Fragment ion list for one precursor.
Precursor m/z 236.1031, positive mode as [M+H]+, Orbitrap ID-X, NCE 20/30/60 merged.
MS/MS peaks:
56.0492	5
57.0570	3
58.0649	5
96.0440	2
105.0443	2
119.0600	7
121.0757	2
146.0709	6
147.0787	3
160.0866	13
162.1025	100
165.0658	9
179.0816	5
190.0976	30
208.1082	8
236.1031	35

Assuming [M+H]+, what neutral mass results? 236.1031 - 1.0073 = 235.0958 Da.
Accurate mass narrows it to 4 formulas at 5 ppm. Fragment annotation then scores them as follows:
C11H13N3O3 +0.6 ppm, 100%
C9H15F2N3S +1.5 ppm, 8%
C6H14ClN7O +4.2 ppm, 18%
C8H14FN3O4 -4.3 ppm, 11%
m/z 162.1025 fits C9H12N3+ from C11H13N3O3 but has no sub-formula in C6H14ClN7O.
Most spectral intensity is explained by C11H13N3O3; it sits at +0.6 ppm with RDBE 7.
Main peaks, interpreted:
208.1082 C10H14N3O2+, loss of carbon monoxide (CO)
190.0976 C10H12N3O+, loss of formic acid (or H2O + CO) (CH2O2)
165.0658 C8H9N2O2+, loss of C3H5NO
162.1025 C9H12N3+, loss of C2H2O3
160.0866 C9H10N3+, loss of C2H4O3
146.0709 C8H8N3+, loss of C3H6O3
119.0600 C7H7N2+, loss of C4H7NO3
All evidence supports C11H13N3O3 with the connectivity CN1CCN(c2cccc(C(=O)O)n2)CC1=O.
